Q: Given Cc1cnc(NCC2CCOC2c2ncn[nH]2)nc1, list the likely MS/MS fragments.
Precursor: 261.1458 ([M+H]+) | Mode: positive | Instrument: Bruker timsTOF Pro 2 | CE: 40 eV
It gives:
83.0494|4.0 (C5H7O+)
93.0452|11.2 (C5H5N2+)
95.0610|6.0 (C5H7N2+)
110.0717|4.4 (C5H8N3+)
122.0718|100.0 (C6H8N3+)
134.0716|4.9 (C7H8N3+)
152.0824|11.1 (C7H10N3O+)
